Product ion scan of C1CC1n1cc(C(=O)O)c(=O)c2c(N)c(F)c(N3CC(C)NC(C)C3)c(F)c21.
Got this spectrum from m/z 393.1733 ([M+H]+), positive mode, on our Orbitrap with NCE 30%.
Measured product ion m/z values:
58.065 15
84.081 15
98.096 11
237.083 19
251.086 19
252.094 4
265.102 4
292.125 100
306.141 7
329.177 5
349.183 90
393.173 28
